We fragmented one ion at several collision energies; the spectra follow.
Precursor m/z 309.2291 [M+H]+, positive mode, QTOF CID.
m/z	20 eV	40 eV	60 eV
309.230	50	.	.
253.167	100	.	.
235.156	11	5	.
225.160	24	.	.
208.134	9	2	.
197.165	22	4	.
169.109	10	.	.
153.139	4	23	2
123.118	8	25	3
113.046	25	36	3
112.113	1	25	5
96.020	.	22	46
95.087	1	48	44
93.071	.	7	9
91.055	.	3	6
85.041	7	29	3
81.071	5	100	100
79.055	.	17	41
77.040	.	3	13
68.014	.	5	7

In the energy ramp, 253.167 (C12H21N4O2+) starts as the base peak and 81.071 (C6H9+) ends as it.
Assign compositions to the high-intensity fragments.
253.167 C12H21N4O2+, 235.156 C12H19N4O+, 169.109 C7H13N4O+, 123.118 C9H15+, 113.046 C3H5N4O+, 112.113 C7H14N+, 96.020 C3H2N3O+, 95.087 C7H11+
Provide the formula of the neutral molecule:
C16H28N4O2
Compound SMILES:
CC(C)(C)n1cc(C(=O)NC(CCO)C2CCCCC2)nn1
